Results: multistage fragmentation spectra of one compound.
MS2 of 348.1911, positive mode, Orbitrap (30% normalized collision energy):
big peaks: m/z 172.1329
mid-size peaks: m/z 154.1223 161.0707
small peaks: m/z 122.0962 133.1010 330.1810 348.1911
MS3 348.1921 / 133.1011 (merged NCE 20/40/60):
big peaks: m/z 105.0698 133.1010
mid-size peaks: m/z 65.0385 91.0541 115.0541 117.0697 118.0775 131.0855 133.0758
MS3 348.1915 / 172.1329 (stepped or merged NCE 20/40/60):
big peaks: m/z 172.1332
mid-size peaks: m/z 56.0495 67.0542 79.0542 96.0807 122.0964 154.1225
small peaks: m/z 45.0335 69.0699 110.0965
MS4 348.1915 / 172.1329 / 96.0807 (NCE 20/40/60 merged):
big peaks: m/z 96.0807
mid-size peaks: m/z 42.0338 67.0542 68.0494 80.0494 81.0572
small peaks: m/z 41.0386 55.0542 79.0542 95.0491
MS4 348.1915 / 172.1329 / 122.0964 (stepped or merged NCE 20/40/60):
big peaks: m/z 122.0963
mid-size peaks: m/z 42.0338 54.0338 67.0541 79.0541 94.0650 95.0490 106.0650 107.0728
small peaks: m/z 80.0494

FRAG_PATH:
C18H26N3O4+, minus C9H8N2O2 gives C9H18NO2+, minus C3H8O2 gives C6H10N+
C18H26N3O4+, minus C9H8N2O2 gives C9H18NO2+, minus CH6O2 gives C8H12N+
ADDUCT: [M+H]+
FORMULA: C18H25N3O4
SMILES: O=C1CN(C(=O)C(C)N2CCC(O)(COC)CC2)c2ccccc2N1
